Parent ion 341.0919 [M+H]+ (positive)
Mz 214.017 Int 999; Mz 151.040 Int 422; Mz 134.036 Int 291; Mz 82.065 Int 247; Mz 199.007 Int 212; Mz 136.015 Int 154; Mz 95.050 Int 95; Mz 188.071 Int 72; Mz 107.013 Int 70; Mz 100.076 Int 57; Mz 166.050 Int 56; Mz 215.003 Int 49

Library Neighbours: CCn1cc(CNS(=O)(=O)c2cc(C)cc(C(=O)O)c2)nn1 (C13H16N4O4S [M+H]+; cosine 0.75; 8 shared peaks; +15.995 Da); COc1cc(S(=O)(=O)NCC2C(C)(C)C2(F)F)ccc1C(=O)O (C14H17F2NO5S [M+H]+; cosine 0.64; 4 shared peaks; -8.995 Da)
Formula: C13H16N4O5S
Fragments: 214.017 C8H8NO4S+, 151.040 C8H7O3+, 95.050 C6H7O+
Smiles: C(=O)(O)c1cc(S(=O)(=O)NCc2cn(CC)nn2)ccc1OC
Instrument: Bruker timsTOF Pro 2
Collision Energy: 40 eV
Ccs: 174.5
